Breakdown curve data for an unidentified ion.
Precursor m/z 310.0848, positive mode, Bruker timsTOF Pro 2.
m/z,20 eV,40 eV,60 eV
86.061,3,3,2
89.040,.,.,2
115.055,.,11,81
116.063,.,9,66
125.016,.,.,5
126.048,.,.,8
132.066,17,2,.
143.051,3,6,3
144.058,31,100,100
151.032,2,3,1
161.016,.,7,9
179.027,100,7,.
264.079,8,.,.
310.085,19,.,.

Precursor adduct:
[M+H]+
Interpreted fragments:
179.027 C10H8ClO+; 132.066 C5H10NO3+; 116.063 C9H8+; 115.055 C9H7+
Deduce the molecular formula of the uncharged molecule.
C15H16ClNO4
Report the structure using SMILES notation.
O=C(O)C1CN(C(=O)C2CC2c2ccccc2Cl)CCO1
